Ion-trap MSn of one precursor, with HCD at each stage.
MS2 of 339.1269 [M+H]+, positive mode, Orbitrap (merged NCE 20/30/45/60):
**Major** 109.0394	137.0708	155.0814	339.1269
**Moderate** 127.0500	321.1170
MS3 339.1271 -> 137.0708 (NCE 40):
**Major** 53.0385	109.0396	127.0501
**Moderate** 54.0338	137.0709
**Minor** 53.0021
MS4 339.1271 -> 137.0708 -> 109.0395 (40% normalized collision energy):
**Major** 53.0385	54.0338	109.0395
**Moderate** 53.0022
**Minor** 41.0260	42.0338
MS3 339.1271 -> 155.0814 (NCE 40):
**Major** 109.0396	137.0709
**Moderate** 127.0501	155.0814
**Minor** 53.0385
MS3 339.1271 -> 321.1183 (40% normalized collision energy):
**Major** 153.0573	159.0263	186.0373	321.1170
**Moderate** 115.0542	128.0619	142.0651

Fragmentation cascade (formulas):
C18H19N4OS+ -(C11H10N2S)-> C7H9N2O+ -(C2H4)-> C5H5N2O+
C18H19N4OS+ -(H2O)-> C18H17N4S+
Candidate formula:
C18H18N4OS
Tentative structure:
CCn1nc(C(=O)Nc2nc3c(s2)CCc2ccccc2-3)cc1C
